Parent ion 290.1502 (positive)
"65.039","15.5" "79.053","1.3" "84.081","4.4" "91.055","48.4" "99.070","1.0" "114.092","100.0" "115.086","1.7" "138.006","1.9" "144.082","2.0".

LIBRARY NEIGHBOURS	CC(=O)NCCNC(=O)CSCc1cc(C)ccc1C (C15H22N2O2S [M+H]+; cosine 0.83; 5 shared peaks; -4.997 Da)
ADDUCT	[M+H]+
FORMULA	C15H19N3O3
FRAGMENTS	114.092 C6H12NO+; 91.055 C7H7+; 84.081 C5H10N+; 65.039 C5H5+
NAME	4-{[3-(3-methoxyphenyl)-1,2,4-oxadiazol-5-yl]methyl}-3-methylmorpholine
SMILES	c1(-c2cccc(OC)c2)noc(CN2CCOCC2C)n1
INSTRUMENT	Bruker timsTOF Pro 2
COLLISION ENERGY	60 eV
CCS	173.3
